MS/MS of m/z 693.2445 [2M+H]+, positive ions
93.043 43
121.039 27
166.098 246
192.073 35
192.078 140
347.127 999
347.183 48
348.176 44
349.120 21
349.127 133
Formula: C17H19ClN4O2
Groups: amide, urea, benzene ring, pyridine, aryl chloride
Smiles: CC(NC(=O)Nc1ccnc(C(=O)N(C)C)c1)c1ccc(Cl)cc1
Instrument: Bruker timsTOF Pro 2
Collision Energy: 40 eV
Ccs: 254.7
